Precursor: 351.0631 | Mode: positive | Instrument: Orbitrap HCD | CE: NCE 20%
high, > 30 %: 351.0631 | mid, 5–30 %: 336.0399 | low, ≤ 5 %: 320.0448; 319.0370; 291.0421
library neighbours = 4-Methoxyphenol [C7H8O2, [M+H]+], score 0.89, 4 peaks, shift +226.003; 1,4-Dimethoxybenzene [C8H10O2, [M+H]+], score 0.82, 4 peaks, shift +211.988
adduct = [M+H]+
neutral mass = 350.0557
formula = C17H15ClO6
class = Benzofurans
np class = Polyketides / Aromatic polyketides
smiles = COC1=CC(=O)C=C(C)C12Oc1c(Cl)c(OC)cc(OC)c1C2=O
name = Dehydrogriseofulvin
reported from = Penicillium concentricum
